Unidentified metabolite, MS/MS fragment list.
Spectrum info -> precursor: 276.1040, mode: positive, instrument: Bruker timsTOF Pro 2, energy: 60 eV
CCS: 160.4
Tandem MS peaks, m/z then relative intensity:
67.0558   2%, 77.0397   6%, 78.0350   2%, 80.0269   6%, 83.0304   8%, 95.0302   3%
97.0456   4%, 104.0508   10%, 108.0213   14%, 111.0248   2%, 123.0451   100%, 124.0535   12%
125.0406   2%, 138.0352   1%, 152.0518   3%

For [M+H]+ the neutral molecule weighs 276.1040 - 1.0073 = 275.0967.
28 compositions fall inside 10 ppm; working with C15H14FNO3 (+3.5 ppm; RDBE 9).
Peak-by-peak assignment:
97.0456 C6H6F+, loss of C9H9NO3
95.0302 C6H4F+, loss of C9H11NO3
83.0304 C5H4F+, loss of C10H11NO3
Result: 4-(5-ethylfuran-2-carbonyl)-7-fluoro-3,4-dihydro-2H-1,4-benzoxazine | C15H14FNO3 | CCc1ccc(C(=O)N2CCOc3cc(F)ccc32)o1
